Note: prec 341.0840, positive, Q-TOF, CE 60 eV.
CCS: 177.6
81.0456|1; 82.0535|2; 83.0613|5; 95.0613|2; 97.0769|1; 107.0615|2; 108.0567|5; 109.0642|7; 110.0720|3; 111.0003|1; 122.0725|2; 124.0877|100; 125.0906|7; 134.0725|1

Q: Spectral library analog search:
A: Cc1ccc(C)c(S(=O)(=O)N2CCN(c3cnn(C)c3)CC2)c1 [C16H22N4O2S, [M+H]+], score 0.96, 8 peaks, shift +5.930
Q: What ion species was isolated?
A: [M+H]+
Q: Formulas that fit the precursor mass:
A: C14H17ClN4O2S (+1.9 ppm), C10H15F6N2O2P (-2.4 ppm), C10H15F2N4O5P (+5.6 ppm); 109 CHNOPSFCl formulas within 10 ppm
Q: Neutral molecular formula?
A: C14H17ClN4O2S
Q: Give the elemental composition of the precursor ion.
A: C14H18ClN4O2S+
Q: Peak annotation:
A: 124.0877 C6H10N3+, 83.0613 C4H7N2+
Q: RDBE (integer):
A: 8
Q: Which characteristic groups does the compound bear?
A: sulfonamide; benzene ring; piperazine; pyrazole; aryl chloride
Q: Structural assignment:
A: Cn1cc(N2CCN(S(=O)(=O)c3ccc(Cl)cc3)CC2)cn1
